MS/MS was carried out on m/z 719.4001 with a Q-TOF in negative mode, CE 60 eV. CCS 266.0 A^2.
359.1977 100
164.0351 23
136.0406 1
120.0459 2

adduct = [2M-H]-
formula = C20H28N2O4
groups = amide; pyridine; morpholine
smiles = Cc1cc(O)cc(=O)n1CC(=O)N1CC(C)(C)OC2(CC3CCC2C3)C1
